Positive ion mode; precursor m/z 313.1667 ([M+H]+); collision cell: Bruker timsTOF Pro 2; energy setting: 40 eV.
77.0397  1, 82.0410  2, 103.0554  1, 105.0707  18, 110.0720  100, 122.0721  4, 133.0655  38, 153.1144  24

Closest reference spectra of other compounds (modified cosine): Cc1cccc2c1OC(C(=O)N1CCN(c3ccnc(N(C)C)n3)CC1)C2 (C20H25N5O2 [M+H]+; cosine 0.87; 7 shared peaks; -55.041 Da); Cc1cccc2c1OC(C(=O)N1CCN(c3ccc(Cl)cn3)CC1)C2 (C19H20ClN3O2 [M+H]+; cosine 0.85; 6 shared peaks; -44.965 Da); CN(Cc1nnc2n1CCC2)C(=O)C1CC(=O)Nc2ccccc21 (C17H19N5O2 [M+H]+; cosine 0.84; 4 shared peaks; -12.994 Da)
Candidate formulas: C17H20N4O2 (+2.6 ppm), C14H24ClF3N2 (+4.5 ppm), C11H22F2N4O4 (-4.8 ppm), C14H30ClO3P (-8.6 ppm), C12H18F2N8 (-9.1 ppm); 31 CHNOPSFCl formulas within 10 ppm
Which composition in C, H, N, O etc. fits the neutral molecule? C17H20N4O2
Neutral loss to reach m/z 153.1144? C10H8O2
Annotated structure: CN(Cc1nnc2n1CCC2)C(=O)C1CCOc2ccccc21
